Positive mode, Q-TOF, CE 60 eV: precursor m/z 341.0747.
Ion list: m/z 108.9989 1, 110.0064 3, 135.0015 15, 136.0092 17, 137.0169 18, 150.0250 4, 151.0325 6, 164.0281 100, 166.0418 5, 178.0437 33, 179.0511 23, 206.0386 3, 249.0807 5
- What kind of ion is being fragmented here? [M+H]+
- Possible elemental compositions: C13H14ClFN6S (+0.3 ppm), C13H16N4O3S2 (+3.1 ppm), C18H10F6 (-3.7 ppm); 116 CHNOPSFCl formulas within 10 ppm
- Formula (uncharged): C13H16N4O3S2
- Double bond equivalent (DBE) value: 8
- Give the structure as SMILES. c1nc(N(C)CC(=O)NC2CCS(=O)(=O)C2)c2sccc2n1
